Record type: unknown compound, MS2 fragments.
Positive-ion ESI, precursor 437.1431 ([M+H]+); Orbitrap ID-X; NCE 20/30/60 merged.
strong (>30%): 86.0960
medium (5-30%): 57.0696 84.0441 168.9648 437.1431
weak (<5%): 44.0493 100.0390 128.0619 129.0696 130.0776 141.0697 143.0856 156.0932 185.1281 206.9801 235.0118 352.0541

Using [M+H]+, the arithmetic 437.1431 - 1.0073 gives 436.1358 Da for M.
The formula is C21H29BrN2O3 (-0.8 ppm, RDBE 8).
Given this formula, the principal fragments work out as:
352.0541 C16H19BrNO3+, loss of C5H11N
168.9648 C7H6Br+, loss of C14H24N2O3
156.0932 C12H12+, loss of C9H18BrN2O3
100.0390 C4H6NO2+, loss of C17H24BrNO
86.0960 C5H12N+, loss of C16H18BrNO3
84.0441 C4H6NO+, loss of C17H24BrNO2
57.0696 C4H9+, loss of C17H21BrN2O3; butyl cation
Annotation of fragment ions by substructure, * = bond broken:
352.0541 *C(=O)CC(*)C(=O)NCC1(c2ccc(Br)cc2)CCOCC1
86.0960 *CN(*)CC(C)C
84.0441 *C1CC(=O)N(*)C1
57.0696 *CC(C)C
So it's C(C(C)C)N1CC(C(=O)NCC2(c3ccc(Br)cc3)CCOCC2)CC1=O, which fits C21H29BrN2O3.
Stereochemical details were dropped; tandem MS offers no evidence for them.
